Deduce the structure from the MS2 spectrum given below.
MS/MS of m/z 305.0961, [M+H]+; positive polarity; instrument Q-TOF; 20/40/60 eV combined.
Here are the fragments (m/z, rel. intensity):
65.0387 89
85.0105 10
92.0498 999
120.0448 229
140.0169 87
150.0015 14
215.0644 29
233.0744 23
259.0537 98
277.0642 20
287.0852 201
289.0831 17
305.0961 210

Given [M+H]+, one obtains M = 305.0961 - 1.0073 = 304.0888 Da.
Of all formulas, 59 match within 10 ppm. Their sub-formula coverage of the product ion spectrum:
C8H16N8OS2 -0.1 ppm, 96%
C15H16N2O3S +2.2 ppm, 99%
C10H17ClN6OS +5.0 ppm, 97%
C9H17N6O2PS +5.6 ppm, 99%
C12H14F2N2O5 +5.7 ppm, 91%
Result: C15H16N2O3S (+2.2 ppm, RDBE 9). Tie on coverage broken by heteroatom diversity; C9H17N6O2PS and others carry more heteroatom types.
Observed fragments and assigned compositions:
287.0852 C15H15N2O2S+, loss of water (H2O)
259.0537 C13H11N2O2S+, loss of ethanol (C2H6O)
140.0169 C6H6NOS+, loss of C9H11NO2
120.0448 C7H6NO+, loss of C8H11NO2S
92.0498 C6H6N+, loss of C9H11NO3S
Fragments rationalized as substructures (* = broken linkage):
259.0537 *C(=O)c1sc(NC(=O)c2cccc(C)n2)cc1C
120.0448 *C(=O)c1cccc(C)n1
92.0498 *c1cccc(C)n1
The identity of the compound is Cc1cc(NC(=O)c2cccc(C)n2)sc1C(=O)OCC, formula C15H16N2O3S.
